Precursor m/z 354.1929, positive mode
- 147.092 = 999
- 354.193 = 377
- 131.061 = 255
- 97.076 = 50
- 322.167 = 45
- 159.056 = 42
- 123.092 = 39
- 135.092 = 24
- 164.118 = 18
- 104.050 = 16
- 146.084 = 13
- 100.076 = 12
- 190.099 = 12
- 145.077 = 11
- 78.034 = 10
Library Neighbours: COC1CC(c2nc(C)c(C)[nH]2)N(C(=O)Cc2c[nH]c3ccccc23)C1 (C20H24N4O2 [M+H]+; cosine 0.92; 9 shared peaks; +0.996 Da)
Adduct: [M+H]+
Formula: C19H23N5O2
Fragments: 322.167 C18H20N5O+, 159.056 C9H7N2O+, 147.092 C9H11N2+, 131.061 C8H7N2+, 123.092 C7H11N2+, 97.076 C5H9N2+
Smiles: COC1CC(c2nc(C)c(C)[nH]2)N(C(=O)Cc2c[nH]c3ncccc23)C1
Instrument: Bruker timsTOF Pro 2
Collision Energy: stepped 20/40/60 eV
Ccs: 177.3
